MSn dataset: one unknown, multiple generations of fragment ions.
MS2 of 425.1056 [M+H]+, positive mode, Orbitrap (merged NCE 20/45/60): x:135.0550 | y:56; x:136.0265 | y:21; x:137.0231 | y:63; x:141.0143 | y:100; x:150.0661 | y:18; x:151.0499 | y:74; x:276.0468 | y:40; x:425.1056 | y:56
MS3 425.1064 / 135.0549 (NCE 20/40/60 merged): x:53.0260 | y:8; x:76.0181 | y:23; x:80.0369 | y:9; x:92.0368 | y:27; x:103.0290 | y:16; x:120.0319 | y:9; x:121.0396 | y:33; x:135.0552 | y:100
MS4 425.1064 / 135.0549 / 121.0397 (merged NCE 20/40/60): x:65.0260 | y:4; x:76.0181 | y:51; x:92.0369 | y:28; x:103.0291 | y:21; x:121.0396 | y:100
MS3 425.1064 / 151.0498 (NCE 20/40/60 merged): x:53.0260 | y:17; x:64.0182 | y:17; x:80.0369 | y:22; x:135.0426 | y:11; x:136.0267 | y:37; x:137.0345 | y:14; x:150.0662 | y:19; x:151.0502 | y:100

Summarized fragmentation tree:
C21H15F2N4O4+, minus C14H8F2N2O3 gives C7H7N2O+, minus CH2 gives C6H5N2O+
FORMULA	C21H14F2N4O4
SMILES	COc1ccc(-c2noc(-c3ccc(NC(=O)c4cc(F)cc(F)c4)cc3O)n2)cn1
